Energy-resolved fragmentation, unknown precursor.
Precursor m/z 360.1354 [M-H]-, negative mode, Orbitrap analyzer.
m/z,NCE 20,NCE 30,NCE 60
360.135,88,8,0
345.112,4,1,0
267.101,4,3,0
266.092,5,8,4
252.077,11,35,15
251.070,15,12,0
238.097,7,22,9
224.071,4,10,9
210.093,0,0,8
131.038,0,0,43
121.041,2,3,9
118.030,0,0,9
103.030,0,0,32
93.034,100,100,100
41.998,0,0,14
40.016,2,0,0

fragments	252.077 C14H10N3O2-; 238.097 C14H12N3O-; 131.038 C8H5NO-; 103.030 C6H3N2-; 93.034 C6H5O-; 41.998 CNO-
formula	C21H19N3O3
smiles	COc1ccc(C=NNC(=O)c2cccnc2)cc1COc1ccccc1
